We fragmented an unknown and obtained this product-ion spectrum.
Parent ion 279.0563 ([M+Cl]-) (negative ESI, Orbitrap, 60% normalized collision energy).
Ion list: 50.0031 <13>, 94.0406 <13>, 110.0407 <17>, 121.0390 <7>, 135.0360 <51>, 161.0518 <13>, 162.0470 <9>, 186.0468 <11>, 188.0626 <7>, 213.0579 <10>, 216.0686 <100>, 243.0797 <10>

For [M+Cl]- the neutral molecule weighs 279.0563 - 34.9694 = 244.0869.
Candidates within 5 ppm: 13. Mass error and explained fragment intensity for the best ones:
C7H14F2N2O5 -0.7 ppm, 46%
C11H9FN6 -1.5 ppm, 100%
C5H17ClN6OS -1.7 ppm, 53%
C8H18FO5P -2.8 ppm, 42%
C10H13FN2O4 +3.9 ppm, 11%
The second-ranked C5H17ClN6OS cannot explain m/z 110.0407, whereas C11H9FN6 assigns it as C6H5FN-.
Top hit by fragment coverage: C11H9FN6 [-1.5 ppm, RDBE 10]
Here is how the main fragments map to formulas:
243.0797 C11H8FN6-, loss of hydrogen chloride (ClH)
213.0579 C11H6FN4-, loss of ClH3N2
110.0407 C6H5FN-, loss of C5H4ClN5
Parts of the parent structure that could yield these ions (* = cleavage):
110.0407 *Nc1ccc(F)cc1
Pretty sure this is Nc1ncnc2n[nH]c(Nc3ccc(F)cc3)c12 - formula checks out as C11H9FN6.
What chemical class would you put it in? Pyrazolopyrimidines / Pyrazolo3,4-dpyrimidines
